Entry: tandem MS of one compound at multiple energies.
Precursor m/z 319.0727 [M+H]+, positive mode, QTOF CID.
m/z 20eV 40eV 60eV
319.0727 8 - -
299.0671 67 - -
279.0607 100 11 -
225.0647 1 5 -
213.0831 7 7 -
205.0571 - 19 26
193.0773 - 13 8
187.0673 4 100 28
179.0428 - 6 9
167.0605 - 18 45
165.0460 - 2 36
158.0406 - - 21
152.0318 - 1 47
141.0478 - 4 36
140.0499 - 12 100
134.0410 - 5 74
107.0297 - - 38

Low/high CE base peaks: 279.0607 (C13H12FN2O2S+) / 140.0499 (C10H6N+).
Product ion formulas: 299.0671 C13H13F2N2O2S+, 279.0607 C13H12FN2O2S+, 205.0571 C11H7F2N2+, 140.0499 C10H6N+
From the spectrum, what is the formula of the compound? C13H13F3N2O2S
Output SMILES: N#Cc1ccc(C(F)(F)F)c(NCC2CCCS2(=O)=O)c1
So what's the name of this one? 3-{[(1,1-dioxo-1lambda6-thiolan-2-yl)methyl]amino}-4-(trifluoromethyl)benzonitrile
